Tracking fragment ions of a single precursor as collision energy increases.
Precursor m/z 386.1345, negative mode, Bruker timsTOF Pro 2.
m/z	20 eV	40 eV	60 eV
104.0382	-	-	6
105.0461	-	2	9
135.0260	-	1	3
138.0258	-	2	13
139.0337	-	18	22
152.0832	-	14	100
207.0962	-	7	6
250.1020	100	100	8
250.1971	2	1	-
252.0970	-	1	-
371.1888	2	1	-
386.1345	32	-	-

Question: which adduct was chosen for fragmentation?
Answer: [M-H]-
Question: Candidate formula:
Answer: C20H22FN3O2S
Question: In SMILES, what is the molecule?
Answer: O=C(Nc1nc(C2CC2)cs1)C1CCCN(C(=O)Cc2ccc(F)cc2)C1
